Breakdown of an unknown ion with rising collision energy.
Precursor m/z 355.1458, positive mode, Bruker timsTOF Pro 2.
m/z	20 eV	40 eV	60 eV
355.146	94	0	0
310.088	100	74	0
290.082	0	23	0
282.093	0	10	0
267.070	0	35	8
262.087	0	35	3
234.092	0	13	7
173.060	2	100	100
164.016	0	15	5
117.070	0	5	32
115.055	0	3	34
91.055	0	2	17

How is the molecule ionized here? [M+H]+. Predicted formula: C20H19FN2O3. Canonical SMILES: c1c(C(=O)N(C)C)ccc(F)c1NC(=O)c1oc2c(C)cccc2c1C.
